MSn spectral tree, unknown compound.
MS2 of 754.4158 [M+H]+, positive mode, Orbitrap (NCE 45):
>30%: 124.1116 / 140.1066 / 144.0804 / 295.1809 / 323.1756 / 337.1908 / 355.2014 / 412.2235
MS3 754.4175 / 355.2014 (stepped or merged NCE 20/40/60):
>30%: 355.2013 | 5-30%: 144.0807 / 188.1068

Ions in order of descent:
C43H56N5O7+, minus C22H29N3O4 gives C21H27N2O3+
{"formula": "C43H55N5O7", "np_class": "Alkaloids; Tryptophan alkaloids; Aspidosperma-Iboga hybrid type (Vinca alkaloids)", "smiles": "CCC1(O)CC2CN(CCc3c([nH]c4ccccc34)C(C(=O)OC)(c3cc4c(cc3OC)N(C)C3C(O)(C(N)=O)C(O)C5(CC)C=CCN6CCC43C65)C2)C1", "name": "Desacetylvinblastine amide"}
